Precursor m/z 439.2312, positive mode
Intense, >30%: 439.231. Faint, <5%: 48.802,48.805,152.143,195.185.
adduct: [M+H]+
formula: C22H29F3N4O2
smiles: FC(F)(F)c1ccc2c(c1)NC(=O)CN2C(=O)C(C)N1CCCC2(CCN(C)CC2)C1
instrument: Orbitrap ID-X
collision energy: 20% (normalized)
